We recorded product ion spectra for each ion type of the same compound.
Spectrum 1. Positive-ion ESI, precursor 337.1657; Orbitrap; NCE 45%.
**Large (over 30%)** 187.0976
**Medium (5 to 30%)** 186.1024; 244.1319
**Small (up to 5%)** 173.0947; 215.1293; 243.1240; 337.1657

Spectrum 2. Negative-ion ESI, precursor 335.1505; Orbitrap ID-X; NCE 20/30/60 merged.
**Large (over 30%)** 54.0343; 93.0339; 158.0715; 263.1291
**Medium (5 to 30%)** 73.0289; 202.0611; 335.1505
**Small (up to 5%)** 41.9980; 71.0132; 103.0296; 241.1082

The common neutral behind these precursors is 336.1584 from 337.1657 as [M+H]+; 336.1578 from 335.1505 as [M-H]-.
{"formula": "C19H20N4O2", "fragments": "from the [M-H]- precursor, 263.1291 C16H15N4-; 158.0715 C9H8N3-; 93.0339 C6H5O-; 73.0289 C3H5O2-; 54.0343 C3H4N-", "smiles": "CC(Oc1ccccc1)C(=O)NCc1cc(-c2ccncc2)nn1C"}
